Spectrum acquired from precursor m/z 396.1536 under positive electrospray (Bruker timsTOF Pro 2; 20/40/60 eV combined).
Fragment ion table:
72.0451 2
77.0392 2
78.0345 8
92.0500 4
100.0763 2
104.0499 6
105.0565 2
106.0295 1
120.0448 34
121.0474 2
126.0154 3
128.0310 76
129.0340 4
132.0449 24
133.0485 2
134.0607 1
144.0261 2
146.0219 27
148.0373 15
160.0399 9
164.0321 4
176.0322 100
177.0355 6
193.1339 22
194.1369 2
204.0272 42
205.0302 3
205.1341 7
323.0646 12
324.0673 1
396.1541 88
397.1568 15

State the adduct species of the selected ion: [M+H]+
From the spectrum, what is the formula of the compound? C19H20F3N3O3
What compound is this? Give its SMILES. c1cc(C(=O)N(CC)CC)ccc1NC(=O)COc1cccc(C(F)(F)F)n1
